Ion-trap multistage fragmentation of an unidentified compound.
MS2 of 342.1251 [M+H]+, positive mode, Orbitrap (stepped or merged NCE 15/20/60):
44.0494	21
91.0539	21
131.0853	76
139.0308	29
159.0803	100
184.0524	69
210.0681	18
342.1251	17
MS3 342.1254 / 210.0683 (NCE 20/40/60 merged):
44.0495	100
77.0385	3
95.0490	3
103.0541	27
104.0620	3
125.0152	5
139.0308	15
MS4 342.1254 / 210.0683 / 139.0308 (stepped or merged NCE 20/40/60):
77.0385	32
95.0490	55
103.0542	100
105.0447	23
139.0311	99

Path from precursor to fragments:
C20H21ClNO2+, minus C9H8O gives C11H13ClNO+, minus C3H5NO gives C8H8Cl+
Candidate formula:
C20H20ClNO2
Any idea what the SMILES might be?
CC(Cc1cc2ccccc2o1)NC(=O)CCc1cccc(Cl)c1
Known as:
N-[1-(1-benzofuran-2-yl)propan-2-yl]-3-(3-chlorophenyl)propanamide
